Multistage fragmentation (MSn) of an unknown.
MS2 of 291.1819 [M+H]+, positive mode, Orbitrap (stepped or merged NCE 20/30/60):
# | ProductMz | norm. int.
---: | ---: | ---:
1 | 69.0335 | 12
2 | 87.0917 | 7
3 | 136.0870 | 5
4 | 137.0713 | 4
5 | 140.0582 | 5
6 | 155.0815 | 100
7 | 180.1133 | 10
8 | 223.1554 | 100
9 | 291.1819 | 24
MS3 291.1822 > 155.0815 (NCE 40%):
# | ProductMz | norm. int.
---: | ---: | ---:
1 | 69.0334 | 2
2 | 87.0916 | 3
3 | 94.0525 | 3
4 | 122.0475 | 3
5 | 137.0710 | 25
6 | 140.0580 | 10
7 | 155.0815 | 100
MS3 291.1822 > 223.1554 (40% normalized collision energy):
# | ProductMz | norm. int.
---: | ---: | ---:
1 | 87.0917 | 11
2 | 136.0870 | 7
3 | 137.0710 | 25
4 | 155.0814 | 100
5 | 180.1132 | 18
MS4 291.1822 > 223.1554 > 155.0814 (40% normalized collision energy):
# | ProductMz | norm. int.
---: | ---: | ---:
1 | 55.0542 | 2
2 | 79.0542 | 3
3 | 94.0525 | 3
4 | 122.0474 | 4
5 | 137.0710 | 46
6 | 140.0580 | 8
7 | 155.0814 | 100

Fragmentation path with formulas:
C15H23N4O2+ -(C8H12N2)-> C7H11N2O2+
C15H23N4O2+ -(C4H4O)-> C11H19N4O+
Formula: C15H22N4O2
Smiles: CC(C)c1cc(C(=O)N2CCN(C(=O)C3CC3)CC2)n[nH]1
